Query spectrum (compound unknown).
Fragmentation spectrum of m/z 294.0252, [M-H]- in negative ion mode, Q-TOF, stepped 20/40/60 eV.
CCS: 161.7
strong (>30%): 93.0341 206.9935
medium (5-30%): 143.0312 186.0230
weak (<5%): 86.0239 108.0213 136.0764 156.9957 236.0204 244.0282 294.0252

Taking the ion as [M-H]-, the neutral mass is 294.0252 + 1.0073 = 295.0325 Da.
Formula: C10H11F2NO5S, -0.4 ppm, RDBE 5 (one of 53 candidates at 10 ppm).
Here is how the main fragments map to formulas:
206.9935 C7H5F2O3S-, loss of C3H5NO2
186.0230 C7H8NO3S-, loss of C3H2F2O2
143.0312 C7H5F2O-, loss of C3H5NO4S
93.0341 C6H5O-, loss of C4H5F2NO4S
86.0239 C3H4NO2-, loss of C7H6F2O3S
Fragment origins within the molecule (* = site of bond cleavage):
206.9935 *S(=O)(=O)c1ccccc1OC(F)F
186.0230 *Oc1ccccc1S(=O)(=O)N(*)C
143.0312 *c1ccccc1OC(F)F
93.0341 *Oc1ccccc1*
Formula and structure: C10H11F2NO5S; CN(CC(=O)O)S(=O)(=O)c1ccccc1OC(F)F
